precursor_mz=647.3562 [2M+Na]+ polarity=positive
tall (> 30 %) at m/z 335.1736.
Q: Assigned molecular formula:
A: C19H24N2O2
Q: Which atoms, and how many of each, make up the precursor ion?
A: C38H48N4NaO4+
Q: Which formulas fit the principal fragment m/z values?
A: 335.1736 C19H24N2NaO2+
Q: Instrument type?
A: Bruker timsTOF Pro 2
Q: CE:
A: 20/40/60 eV combined
Q: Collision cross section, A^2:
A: 256.1
